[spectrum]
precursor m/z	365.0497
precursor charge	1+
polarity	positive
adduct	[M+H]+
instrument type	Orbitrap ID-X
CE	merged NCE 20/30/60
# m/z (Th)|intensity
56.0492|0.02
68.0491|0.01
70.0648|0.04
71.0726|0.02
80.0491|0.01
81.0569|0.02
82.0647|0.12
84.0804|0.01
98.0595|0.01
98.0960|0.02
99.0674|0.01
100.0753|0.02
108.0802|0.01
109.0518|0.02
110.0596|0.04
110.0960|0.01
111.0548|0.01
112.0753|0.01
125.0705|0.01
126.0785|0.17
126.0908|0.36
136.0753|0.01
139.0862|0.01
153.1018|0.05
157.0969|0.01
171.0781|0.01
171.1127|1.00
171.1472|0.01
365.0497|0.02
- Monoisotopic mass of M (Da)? 364.0415
- Looking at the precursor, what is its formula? C14H19Cl2N2O3S+
- Suggest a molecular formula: C14H18Cl2N2O3S
- Compute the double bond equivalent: 6
- Candidate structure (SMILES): NC(=O)C1(O)CCCN(CC[S+]([O-])c2cc(Cl)ccc2Cl)C1
- Which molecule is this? 1-[2-(2,5-dichlorobenzenesulfinyl)ethyl]-3-hydroxypiperidine-3-carboxamide
